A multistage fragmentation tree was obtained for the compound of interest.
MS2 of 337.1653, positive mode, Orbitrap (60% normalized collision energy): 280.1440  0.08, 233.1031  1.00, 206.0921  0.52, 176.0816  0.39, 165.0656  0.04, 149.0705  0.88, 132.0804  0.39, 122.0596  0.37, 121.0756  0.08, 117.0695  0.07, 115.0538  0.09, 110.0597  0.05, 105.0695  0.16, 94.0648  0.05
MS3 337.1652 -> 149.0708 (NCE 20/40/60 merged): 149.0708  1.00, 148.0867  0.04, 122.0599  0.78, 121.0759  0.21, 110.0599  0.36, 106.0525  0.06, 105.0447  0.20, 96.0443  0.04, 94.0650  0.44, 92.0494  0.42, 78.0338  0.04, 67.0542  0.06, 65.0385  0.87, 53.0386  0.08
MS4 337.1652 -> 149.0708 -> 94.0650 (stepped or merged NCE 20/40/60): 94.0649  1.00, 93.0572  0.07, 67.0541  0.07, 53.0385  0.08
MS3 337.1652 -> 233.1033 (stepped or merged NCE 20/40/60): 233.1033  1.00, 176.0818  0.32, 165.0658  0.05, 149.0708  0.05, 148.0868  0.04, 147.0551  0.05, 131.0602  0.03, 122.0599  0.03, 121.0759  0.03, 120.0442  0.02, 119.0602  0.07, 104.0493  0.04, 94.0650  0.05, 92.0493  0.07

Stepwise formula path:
C19H21N4O2+ -(C8H8)-> C11H13N4O2+
adduct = [M+H]+
formula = C19H20N4O2
smiles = Cc1cnc2c(c1N1CCc3ccccc3C1)c(=O)n(C)c(=O)n2C
